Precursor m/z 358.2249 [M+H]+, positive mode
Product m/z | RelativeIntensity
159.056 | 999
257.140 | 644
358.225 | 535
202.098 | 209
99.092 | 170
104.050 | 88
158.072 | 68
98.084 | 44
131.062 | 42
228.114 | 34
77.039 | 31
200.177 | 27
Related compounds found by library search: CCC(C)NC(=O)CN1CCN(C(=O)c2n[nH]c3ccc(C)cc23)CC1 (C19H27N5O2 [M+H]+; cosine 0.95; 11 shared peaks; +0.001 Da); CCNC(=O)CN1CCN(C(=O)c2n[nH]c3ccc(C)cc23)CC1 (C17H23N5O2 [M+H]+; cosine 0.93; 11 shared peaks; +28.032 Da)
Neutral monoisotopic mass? 357.2165
What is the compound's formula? C19H27N5O2
Name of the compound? N,N-diethyl-2-[4-(5-methyl-1H-indazole-3-carbonyl)piperazin-1-yl]acetamide
What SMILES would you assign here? CCN(CC)C(=O)CN1CCN(C(=O)c2n[nH]c3ccc(C)cc23)CC1
Instrument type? Bruker timsTOF Pro 2
Collision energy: 20/40/60 eV combined
Collision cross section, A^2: 197.5
